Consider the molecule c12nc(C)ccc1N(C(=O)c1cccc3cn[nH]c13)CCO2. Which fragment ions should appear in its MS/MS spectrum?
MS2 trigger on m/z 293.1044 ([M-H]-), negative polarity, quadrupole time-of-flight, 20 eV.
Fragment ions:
116.0496(0.046) (C8H6N-)
117.0468(0.054) (C7H5N2-)
123.0558(0.365) (C6H7N2O-)
132.0563(0.024) (C7H6N3-)
149.0351(0.056) (C7H5N2O2-)
149.0718(0.415) (C8H9N2O-)
159.0565(0.193) (C9H7N2O-)
222.1042(0.033)
249.0781(0.046) (C14H9N4O-)
249.1150(1.000) (C15H13N4-)
293.1050(0.856) (C16H13N4O2-)
